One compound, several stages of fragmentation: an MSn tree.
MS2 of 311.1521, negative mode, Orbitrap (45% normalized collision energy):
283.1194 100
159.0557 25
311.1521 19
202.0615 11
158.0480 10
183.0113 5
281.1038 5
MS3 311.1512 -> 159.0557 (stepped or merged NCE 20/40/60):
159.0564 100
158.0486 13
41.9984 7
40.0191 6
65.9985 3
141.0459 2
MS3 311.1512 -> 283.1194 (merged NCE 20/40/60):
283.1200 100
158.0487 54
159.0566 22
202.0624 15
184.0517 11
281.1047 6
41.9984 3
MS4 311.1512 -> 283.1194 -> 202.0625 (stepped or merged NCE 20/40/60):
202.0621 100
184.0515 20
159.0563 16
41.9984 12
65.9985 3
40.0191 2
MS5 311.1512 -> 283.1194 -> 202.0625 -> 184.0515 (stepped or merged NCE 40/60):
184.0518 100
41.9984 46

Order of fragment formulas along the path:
C17H19N4O2- -(C8H12N2O)-> C9H7N2O-
C17H19N4O2- -(C2H4)-> C15H15N4O2- -(C5H7N)-> C10H8N3O2- -(H2O)-> C10H6N3O-
Q: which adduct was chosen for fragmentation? [M-H]-
Formula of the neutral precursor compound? C17H20N4O2
Which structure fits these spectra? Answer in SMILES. Cc1nc2cc(C(=O)NC3CCNC34CCC4)ccc2c(=O)[nH]1
